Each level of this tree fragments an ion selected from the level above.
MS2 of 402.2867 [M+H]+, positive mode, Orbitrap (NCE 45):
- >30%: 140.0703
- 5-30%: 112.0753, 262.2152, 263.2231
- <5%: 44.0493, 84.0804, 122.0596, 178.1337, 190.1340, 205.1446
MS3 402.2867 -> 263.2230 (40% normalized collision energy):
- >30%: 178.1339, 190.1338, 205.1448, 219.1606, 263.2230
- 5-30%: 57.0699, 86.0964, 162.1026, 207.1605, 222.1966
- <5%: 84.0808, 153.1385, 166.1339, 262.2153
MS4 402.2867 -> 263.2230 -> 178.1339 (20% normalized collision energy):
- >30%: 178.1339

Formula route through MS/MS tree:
C22H36N5O2+ -(C7H9NO2)-> C15H27N4+ -(C5H11N)-> C10H16N3+
FORMULA: C22H35N5O2
SMILES: Cc1cc(CN(CC(C)C)C(=O)C2CCN(C)C(=O)C2)nc(N2CCCCC2)n1
